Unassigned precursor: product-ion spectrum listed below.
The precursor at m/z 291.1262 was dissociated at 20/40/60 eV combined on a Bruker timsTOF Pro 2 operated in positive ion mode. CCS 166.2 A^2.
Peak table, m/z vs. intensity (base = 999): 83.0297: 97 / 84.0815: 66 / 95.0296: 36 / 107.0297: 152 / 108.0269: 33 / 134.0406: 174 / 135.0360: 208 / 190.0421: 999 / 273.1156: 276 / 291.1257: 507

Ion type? [M+H]+
What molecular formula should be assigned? C14H15FN4O2
Report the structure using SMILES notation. O=C(c1cnn(-c2ccc(F)cc2)n1)N1CCCC1CO
